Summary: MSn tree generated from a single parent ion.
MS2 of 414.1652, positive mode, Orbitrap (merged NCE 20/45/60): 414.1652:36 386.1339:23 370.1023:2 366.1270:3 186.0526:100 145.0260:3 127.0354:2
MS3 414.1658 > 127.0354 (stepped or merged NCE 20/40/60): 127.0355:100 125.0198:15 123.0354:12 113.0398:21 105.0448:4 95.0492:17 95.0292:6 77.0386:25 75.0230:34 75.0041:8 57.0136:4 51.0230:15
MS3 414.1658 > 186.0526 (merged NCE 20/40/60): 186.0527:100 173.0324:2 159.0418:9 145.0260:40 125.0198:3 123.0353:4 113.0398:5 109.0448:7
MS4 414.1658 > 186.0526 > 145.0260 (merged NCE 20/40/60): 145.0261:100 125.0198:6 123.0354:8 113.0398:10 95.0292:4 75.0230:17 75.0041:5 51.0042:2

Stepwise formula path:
C20H19F3N7+ -(C13H14FN7)-> C7H5F2+
How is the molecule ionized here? [M+H]+
Chemical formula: C20H18F3N7
SMILES: n1(C)ncc(-c2nn(C)c3ncnc(N4CCC4)c23)c1-c1ccc(C(F)(F)F)cc1
